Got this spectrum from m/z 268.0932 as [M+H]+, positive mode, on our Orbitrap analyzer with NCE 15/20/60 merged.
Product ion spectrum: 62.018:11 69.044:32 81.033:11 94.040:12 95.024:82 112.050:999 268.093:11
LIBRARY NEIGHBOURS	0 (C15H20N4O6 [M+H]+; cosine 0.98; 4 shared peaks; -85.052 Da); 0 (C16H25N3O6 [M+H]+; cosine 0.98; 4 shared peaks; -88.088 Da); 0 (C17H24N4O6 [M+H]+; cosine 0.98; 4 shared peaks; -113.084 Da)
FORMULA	C11H13N3O5
FRAGMENTS	112.050 C4H6N3O+, 95.024 C4H3N2O+, 69.044 C3H5N2+
CLASS	Pyrimidine nucleosides
SMILES	C#CC1(O)C(CO)OC(n2ccc(N)nc2=O)C1O
NAME	ethynylcytidine
